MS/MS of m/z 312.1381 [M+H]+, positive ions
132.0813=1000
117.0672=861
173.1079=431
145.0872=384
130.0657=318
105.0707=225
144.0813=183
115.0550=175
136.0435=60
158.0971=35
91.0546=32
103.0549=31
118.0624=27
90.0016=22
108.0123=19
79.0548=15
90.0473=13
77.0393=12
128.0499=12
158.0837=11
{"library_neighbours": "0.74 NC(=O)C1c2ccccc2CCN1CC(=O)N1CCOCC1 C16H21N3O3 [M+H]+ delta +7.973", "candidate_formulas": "C14H21N3O3S (+1.5 ppm), C12H23FNO5P (+3.3 ppm), C19H18FNO2 (-4.3 ppm), C10H21N3O8 (-6.6 ppm), C16H19F2NO3 (-8.0 ppm); 34 CHNOPSFCl formulas within 10 ppm", "formula": "C14H21N3O3S", "rdbe": "6", "smiles": "c1cccc2c1C(C(N)=O)N(CCNS(=O)(=O)CC)CC2", "name": "2-(2-ethanesulfonamidoethyl)-1,2,3,4-tetrahydroisoquinoline-1-carboxamide", "instrument": "Bruker timsTOF Pro 2", "collision_energy": "60 eV", "ccs": "168.6"}
